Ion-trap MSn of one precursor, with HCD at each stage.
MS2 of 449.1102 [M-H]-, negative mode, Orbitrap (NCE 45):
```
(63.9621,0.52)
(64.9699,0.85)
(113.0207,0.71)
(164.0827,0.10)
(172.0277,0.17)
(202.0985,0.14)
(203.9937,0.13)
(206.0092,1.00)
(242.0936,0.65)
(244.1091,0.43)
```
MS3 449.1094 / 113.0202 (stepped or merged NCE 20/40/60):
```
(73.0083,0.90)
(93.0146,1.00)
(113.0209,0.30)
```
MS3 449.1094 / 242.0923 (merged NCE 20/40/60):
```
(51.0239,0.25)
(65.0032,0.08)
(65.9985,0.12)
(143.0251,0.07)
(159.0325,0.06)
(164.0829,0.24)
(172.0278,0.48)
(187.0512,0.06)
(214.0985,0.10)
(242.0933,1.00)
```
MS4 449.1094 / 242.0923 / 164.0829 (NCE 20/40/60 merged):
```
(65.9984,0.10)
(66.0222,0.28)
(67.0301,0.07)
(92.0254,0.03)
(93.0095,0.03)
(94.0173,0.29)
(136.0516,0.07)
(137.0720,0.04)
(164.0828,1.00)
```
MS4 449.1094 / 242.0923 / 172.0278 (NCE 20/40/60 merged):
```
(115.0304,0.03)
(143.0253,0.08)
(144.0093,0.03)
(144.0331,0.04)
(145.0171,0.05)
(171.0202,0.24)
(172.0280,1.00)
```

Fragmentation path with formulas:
C20H19F2N4O4S-, minus C14H16N4O4S gives C6H3F2-
C20H19F2N4O4S-, minus C7H7F2NO2S gives C13H12N3O2-, minus C5H2O gives C8H10N3O-
C20H19F2N4O4S-, minus C7H7F2NO2S gives C13H12N3O2-, minus C4H8N gives C9H4N2O2-
Formula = C20H20F2N4O4S
Smiles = Cc1oc(-c2[nH]ncc2C(=O)N2CCCC2)cc1S(=O)(=O)NCc1cc(F)ccc1F
Name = N-[(2,5-DIFLUOROPHENYL)METHYL]-2-METHYL-5-[4-(PYRROLIDINE-1-CARBONYL)-1H-PYRAZOL-5-YL]FURAN-3-SULFONAMIDE
